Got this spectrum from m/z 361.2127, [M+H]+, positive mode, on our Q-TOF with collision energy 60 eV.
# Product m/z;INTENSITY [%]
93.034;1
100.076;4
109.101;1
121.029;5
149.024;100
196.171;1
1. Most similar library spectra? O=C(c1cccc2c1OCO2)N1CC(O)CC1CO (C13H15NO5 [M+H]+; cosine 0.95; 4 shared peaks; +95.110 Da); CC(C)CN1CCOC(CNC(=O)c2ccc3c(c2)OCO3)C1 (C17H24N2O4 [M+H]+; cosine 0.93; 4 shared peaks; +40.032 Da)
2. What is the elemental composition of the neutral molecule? C20H28N2O4
3. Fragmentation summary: 149.024 C8H5O3+; 121.029 C7H5O2+; 100.076 C5H10NO+
4. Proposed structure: O=C(NCC1(CN2CCOCC2)CCCCC1)c1cccc2c1OCO2
5. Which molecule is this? N-({1-[(morpholin-4-yl)methyl]cyclohexyl}methyl)-1,3-dioxaindane-4-carboxamide
